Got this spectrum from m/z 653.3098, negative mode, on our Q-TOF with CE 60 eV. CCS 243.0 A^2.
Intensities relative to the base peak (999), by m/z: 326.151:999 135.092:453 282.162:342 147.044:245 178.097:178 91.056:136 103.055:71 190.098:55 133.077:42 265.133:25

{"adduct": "[2M-H]-", "precursor_ion": "C36H41N6O6-", "fragments": "326.151 C18H20N3O3-; 282.162 C17H20N3O-; 190.098 C10H12N3O-; 178.097 C9H12N3O-; 147.044 C9H7O2-; 135.092 C8H11N2-; 103.055 C8H7-; 91.056 C7H7-", "formula": "C18H21N3O3", "rdbe": "10", "smiles": "CC1CCn2ncc(C(=O)NC(Cc3ccccc3)C(=O)O)c2C1"}
